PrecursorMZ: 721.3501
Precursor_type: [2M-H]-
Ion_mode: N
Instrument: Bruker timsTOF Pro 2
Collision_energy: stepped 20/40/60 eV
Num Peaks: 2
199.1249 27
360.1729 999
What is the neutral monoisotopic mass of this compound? 361.1790. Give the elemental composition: C22H23N3O2. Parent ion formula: C44H45N6O4-. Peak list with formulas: 360.1729 C22H22N3O2-. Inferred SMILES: Cc1ccccc1-c1nn(-c2ccccc2)cc1CN1CCC(C(=O)O)C1. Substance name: 1-{[3-(2-methylphenyl)-1-phenyl-1H-pyrazol-4-yl]methyl}pyrrolidine-3-carboxylic acid.
